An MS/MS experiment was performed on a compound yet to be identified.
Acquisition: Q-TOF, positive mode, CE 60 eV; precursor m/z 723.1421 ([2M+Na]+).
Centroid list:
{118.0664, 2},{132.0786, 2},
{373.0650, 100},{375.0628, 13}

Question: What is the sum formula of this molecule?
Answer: C16H18N2O3S2
Question: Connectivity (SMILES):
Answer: Cc1cccc(NC(=O)c2sccc2S(=O)(=O)NC2CC2)c1C
Question: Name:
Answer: 3-(cyclopropylsulfamoyl)-N-(2,3-dimethylphenyl)thiophene-2-carboxamide
